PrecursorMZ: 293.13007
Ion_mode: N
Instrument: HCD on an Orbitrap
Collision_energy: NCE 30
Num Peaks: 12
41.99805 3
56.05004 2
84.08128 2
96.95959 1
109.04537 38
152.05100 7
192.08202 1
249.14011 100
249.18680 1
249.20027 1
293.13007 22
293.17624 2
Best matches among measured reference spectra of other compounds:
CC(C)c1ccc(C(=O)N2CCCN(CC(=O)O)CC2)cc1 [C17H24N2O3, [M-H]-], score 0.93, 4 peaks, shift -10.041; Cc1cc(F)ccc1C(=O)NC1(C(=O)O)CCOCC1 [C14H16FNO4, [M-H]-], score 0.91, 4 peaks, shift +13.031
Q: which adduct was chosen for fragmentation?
[M-H]-
Monoisotopic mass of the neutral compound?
294.1380
Candidate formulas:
C10H20ClFN6O (+0.8 ppm), C15H19FN2O3 (-2.1 ppm), C10H19F5N2O2 (+2.3 ppm), C16H23O3P (-3.9 ppm); 15 CHNOPSFCl formulas within 5 ppm
Which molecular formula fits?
C15H19FN2O3
Q: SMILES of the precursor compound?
Cc1cc(C(=O)N2CCCN(CC(=O)O)CC2)ccc1F
